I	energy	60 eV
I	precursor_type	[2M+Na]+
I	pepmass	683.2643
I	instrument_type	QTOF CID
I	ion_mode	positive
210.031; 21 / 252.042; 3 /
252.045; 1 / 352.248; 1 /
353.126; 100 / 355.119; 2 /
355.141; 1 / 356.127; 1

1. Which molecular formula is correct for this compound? C13H22N4O4S
2. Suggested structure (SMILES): Cc1nc(S(=O)(=O)NCCC(=O)N2CCOCC2C)cn1C
3. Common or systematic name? 1,2-dimethyl-N-[3-(3-methylmorpholin-4-yl)-3-oxopropyl]-1H-imidazole-4-sulfonamide
